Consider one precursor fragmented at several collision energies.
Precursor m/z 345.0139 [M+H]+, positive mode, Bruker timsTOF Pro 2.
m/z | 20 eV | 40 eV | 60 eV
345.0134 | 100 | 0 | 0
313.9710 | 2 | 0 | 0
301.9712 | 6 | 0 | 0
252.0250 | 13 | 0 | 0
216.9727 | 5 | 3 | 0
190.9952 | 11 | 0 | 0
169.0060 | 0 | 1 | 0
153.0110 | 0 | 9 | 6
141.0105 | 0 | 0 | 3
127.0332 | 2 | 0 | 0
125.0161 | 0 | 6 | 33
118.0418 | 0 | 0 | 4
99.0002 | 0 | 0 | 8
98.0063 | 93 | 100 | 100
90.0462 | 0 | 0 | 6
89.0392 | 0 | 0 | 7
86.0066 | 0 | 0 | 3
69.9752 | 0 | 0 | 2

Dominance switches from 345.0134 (C13H14ClN2O3S2+) to 98.0063 (C4H4NS+) across the collision energy range.
FRAGMENTS	125.0161 C5H5N2S+; 98.0063 C4H4NS+
FORMULA	C13H13ClN2O3S2
SMILES	CN(Cc1nccs1)S(=O)(=O)c1cc(Cl)cc2c1OCC2
NAME	5-chloro-N-methyl-N-[(1,3-thiazol-2-yl)methyl]-2,3-dihydro-1-benzofuran-7-sulfonamide
